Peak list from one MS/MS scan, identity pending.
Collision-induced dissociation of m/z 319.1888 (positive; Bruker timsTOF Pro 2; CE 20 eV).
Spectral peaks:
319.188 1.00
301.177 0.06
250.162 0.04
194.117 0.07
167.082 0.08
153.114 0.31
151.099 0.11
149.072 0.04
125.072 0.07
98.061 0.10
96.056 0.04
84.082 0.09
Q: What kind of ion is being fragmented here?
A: [M+H]+
Q: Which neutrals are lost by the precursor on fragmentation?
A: H2O (water) to 301.177
Q: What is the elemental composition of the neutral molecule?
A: C15H22N6O2
Q: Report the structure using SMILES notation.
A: Cc1nn(C)c(C)c1OCC(=O)N1CCCCC1c1nc[nH]n1
